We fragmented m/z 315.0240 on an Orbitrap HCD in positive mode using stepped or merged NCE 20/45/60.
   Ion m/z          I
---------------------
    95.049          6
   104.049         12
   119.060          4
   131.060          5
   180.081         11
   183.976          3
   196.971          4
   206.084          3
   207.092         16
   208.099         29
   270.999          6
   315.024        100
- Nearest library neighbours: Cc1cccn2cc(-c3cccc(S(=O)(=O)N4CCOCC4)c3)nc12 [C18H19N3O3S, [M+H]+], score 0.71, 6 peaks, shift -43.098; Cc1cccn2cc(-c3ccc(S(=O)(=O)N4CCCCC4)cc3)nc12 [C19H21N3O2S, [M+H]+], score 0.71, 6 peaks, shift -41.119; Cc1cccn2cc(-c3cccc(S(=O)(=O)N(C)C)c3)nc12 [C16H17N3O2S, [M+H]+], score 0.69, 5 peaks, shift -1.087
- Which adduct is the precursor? [M+H]+
- Neutral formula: C14H11BrN4
- Total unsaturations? 11
- Molecular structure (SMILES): Nc1c(-c2ccc(Br)cc2)nnn1-c1ccccc1
